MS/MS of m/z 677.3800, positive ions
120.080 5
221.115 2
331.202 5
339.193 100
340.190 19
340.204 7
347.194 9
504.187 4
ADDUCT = [2M+H]+
NEUTRAL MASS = 338.1855
FORMULA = C18H22N6O
GROUPS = amide, pyridine, pyrimidine
SMILES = CC(Cc1cccnc1)NC(=O)c1cc(C(C)(C)C)n2ncnc2n1
NAME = 7-tert-butyl-N-[1-(pyridin-3-yl)propan-2-yl]-[1,2,4]triazolo[1,5-a]pyrimidine-5-carboxamide
INSTRUMENT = Bruker timsTOF Pro 2
COLLISION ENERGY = 20/40/60 eV combined
CCS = 244.8
